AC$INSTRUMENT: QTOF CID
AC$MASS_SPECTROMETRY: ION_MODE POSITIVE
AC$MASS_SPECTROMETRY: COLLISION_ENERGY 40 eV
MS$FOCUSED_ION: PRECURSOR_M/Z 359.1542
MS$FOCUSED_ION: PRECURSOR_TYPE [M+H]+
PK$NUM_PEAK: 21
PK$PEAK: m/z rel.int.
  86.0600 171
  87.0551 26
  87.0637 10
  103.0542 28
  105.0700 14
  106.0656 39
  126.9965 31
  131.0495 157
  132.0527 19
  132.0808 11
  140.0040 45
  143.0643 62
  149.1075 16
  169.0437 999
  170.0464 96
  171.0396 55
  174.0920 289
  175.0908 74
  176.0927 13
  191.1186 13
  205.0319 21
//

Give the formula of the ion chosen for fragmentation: C18H23N4O2S+. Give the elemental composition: C18H22N4O2S. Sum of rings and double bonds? 10. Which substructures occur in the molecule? lactam; urea; benzene ring; thiazole. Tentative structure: CCCc1cnc(NC(=O)N2CCNC(=O)CC2c2ccccc2)s1. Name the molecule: 5-oxo-7-phenyl-N-(5-propyl-1,3-thiazol-2-yl)-1,4-diazepane-1-carboxamide.
